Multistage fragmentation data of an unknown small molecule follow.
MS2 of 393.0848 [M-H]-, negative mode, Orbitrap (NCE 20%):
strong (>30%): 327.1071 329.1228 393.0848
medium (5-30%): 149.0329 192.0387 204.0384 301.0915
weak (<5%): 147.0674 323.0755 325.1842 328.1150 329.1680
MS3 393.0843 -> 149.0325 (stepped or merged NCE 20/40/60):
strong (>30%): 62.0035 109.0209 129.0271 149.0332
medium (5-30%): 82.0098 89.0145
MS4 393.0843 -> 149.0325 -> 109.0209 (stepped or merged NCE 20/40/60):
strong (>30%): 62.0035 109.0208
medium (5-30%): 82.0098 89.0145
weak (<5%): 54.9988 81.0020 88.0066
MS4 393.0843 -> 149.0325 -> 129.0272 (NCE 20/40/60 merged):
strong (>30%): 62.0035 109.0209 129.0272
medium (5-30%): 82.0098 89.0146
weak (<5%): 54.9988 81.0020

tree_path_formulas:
C14H16F3N4O4S- -(C9H12N2O4S)-> C5H4F3N2- -(F2H2)-> C5H2FN2-
C14H16F3N4O4S- -(C9H12N2O4S)-> C5H4F3N2- -(FH)-> C5H3F2N2-
Formula: C14H17F3N4O4S
Smiles: C1N(C(=O)c2n[nH]c(C(F)(F)F)c2C)CC12C(C(=O)NC)CCS2(=O)=O
